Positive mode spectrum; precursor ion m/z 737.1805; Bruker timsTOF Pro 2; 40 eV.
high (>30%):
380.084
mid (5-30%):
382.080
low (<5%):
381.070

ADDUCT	[2M+Na]+
FORMULA	C18H16FN3O2S
